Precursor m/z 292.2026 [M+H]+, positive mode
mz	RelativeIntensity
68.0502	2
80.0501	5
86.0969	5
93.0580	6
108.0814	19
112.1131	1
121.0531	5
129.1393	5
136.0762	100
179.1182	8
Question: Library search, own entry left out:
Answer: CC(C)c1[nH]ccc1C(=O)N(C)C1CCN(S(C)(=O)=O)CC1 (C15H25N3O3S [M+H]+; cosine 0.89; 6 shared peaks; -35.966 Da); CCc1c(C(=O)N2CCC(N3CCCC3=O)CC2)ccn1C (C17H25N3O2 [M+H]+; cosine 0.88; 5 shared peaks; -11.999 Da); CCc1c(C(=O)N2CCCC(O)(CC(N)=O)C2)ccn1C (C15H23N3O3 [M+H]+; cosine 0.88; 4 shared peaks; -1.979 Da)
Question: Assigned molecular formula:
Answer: C16H25N3O2
Question: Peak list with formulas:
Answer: 179.1182 C10H15N2O+, 136.0762 C8H10NO+, 129.1393 C7H17N2+, 121.0531 C7H7NO+, 108.0814 C7H10N+, 93.0580 C6H7N+, 86.0969 C5H12N+, 80.0501 C5H6N+
Question: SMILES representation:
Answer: CC(C)CC1C(=O)NCCN1C(=O)c1cc[nH]c1C(C)C
Question: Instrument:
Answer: Bruker timsTOF Pro 2
Question: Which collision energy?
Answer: 40 eV
Question: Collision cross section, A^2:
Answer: 168.8
